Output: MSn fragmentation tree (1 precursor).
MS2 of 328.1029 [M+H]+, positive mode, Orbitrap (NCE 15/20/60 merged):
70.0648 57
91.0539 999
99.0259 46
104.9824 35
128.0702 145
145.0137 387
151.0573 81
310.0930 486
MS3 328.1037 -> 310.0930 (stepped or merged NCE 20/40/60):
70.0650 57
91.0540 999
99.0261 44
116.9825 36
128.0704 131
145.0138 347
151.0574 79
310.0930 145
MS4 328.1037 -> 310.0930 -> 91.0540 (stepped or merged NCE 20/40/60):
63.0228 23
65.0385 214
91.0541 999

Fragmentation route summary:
C15H22NO3S2+ -(H2O)-> C15H20NO2S2+ -(C8H13NO2S2)-> C7H7+
Question: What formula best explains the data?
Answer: C15H21NO3S2
Question: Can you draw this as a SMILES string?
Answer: O=C(COCc1ccccc1)NCC1(O)CSCCSC1
